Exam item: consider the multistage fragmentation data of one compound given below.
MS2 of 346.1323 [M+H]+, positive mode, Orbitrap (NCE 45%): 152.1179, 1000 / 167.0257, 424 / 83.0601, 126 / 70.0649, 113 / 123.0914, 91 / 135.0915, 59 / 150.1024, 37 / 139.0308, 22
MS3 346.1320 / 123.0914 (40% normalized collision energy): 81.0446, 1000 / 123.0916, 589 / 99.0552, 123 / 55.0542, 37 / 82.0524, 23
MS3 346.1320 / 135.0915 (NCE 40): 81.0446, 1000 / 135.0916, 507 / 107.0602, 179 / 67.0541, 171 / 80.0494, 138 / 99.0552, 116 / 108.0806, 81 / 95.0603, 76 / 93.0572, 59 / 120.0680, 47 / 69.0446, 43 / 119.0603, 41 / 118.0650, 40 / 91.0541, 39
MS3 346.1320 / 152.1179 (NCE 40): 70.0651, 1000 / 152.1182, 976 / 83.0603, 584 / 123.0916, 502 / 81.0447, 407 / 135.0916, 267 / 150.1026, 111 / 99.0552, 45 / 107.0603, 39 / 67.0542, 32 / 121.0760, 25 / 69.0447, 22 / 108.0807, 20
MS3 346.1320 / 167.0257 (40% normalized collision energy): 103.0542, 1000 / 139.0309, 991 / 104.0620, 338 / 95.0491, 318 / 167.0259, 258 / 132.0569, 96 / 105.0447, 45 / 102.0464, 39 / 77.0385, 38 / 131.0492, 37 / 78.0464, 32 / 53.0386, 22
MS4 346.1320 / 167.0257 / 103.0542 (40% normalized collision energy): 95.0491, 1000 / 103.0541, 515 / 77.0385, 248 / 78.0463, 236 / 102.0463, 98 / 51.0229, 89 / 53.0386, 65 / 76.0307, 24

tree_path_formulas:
C18H21ClN3O2+, minus C11H10ClNO2 gives C7H11N2+
C18H21ClN3O2+, minus C10H10ClNO2 gives C8H11N2+
C18H21ClN3O2+, minus C10H7ClO2 gives C8H14N3+
C18H21ClN3O2+, minus C9H13N3O gives C9H8ClO+, minus CHClO gives C8H7+
Q: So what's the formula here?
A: C18H20ClN3O2
Q: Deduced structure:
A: O=C(Cc1cc(Cl)cc2c1OCC2)N1CCCC(c2ccn[nH]2)C1
